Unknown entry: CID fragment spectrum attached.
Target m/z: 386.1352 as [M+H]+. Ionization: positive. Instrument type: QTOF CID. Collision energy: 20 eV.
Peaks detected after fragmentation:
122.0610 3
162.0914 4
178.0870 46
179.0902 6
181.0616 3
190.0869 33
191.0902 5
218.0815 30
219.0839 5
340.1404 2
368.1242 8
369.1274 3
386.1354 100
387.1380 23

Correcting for [M+H]+, the parent compound comes out at 386.1352 - 1.0073 = 385.1279 Da.
120 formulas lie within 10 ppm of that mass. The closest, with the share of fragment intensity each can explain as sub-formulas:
C12H19N9O4S -0.4 ppm, 85%
C19H19N3O6 +1.4 ppm, 85%
C16H20FN3O7 -1.6 ppm, 85%
Result: C19H19N3O6 (+1.4 ppm, RDBE 12). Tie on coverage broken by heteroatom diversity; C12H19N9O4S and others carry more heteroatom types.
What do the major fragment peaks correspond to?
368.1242 C19H18N3O5+, loss of water (H2O)
218.0815 C12H12NO3+, loss of C7H8N2O3
190.0869 C11H12NO2+, loss of C8H8N2O4
181.0616 C8H9N2O3+, loss of C11H11NO3
178.0870 C10H12NO2+, loss of C9H8N2O4
162.0914 C10H12NO+, loss of C9H8N2O5
122.0610 C7H8NO+, loss of C12H12N2O5
For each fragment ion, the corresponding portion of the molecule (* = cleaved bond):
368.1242 *[N+](=O)c1ccc(OC)c(NC(=O)COc2cccc(N3CCCC3=O)c2)c1
218.0815 *C(=O)COc1cccc(N2CCCC2=O)c1
190.0869 *COc1cccc(N2CCCC2=O)c1
181.0616 *C(=O)Nc1cc([N+](*)=O)ccc1OC
Record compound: N-(2-methoxy-5-nitrophenyl)-2-[3-(2-oxopyrrolidin-1-yl)phenoxy]acetamide [C19H19N3O6] COc1ccc([N+](=O)[O-])cc1NC(=O)COc1cccc(N2CCCC2=O)c1
